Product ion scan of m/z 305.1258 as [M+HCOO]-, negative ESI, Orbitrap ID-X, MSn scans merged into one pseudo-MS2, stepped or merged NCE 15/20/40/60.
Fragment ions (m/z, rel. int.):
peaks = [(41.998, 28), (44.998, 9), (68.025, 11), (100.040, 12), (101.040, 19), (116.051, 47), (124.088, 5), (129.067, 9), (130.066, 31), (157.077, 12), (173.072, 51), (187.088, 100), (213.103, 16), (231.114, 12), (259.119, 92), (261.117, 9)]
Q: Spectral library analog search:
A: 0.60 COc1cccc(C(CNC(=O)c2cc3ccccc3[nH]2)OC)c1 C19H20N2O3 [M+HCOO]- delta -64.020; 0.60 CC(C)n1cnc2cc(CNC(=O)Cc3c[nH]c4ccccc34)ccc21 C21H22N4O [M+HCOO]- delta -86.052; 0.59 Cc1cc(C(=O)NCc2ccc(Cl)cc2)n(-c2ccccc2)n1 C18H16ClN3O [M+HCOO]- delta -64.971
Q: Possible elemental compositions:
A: C13H16N4O2 (+1.0 ppm), C13H24OS2 (+2.8 ppm), C10H17FN4O3 (-3.4 ppm), C10H20ClF3N2 (+3.4 ppm), C8H17ClN8 (+4.3 ppm); 6 CHNOPSFCl formulas within 5 ppm
Q: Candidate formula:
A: C13H16N4O2
Q: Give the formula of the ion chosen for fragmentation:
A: C14H17N4O4-
Q: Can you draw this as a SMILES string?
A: CC(O)CNC(=O)Cn1cc(-c2ccccc2)nn1
